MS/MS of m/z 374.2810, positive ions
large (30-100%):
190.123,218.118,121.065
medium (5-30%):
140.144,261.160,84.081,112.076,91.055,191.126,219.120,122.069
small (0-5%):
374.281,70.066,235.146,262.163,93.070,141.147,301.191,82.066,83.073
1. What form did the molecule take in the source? [M+H]+
2. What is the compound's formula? C22H35N3O2
3. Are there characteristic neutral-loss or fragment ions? 91.055 = benzyl/tropylium; 84.081 = tetrahydropyridinium (piperidine type); 70.066 = pyrrolinium (proline/pyrrolidine immonium)
4. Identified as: 1-(pyrrolidin-1-yl)-2-(2-{[(2,2,6,6-tetramethylpiperidin-4-yl)amino]methyl}phenoxy)ethan-1-one
5. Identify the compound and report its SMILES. CC1(C)CC(NCc2ccccc2OCC(=O)N2CCCC2)CC(C)(C)N1
6. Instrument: Bruker timsTOF Pro 2
7. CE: 40 eV
8. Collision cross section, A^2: 194.2
